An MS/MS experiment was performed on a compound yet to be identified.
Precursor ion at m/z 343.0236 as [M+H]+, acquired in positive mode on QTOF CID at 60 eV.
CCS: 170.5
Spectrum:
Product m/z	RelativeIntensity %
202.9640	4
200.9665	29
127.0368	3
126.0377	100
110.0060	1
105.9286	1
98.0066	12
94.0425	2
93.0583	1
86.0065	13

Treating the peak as [M+H]+ leaves a neutral of 343.0236 - 1.0073 = 342.0163 Da.
The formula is C12H15BrN4OS (+3.9 ppm, RDBE 7).
Here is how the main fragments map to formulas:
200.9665 C6H6BrN2O+, loss of C6H10N2S
126.0377 C6H8NS+, loss of C6H8BrN3O
86.0065 C3H4NS+, loss of C9H12BrN3O
Suggested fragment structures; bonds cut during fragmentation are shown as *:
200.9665 *C(=O)c1[nH]nc(CC)c1Br
126.0377 *C(C)(C)c1nccs1
86.0065 *c1nccs1
The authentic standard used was 4-bromo-3-ethyl-N-[2-(1,3-thiazol-2-yl)propan-2-yl]-1H-pyrazole-5-carboxamide, C12H15BrN4OS, SMILES CCc1n[nH]c(C(=O)NC(C)(C)c2nccs2)c1Br.
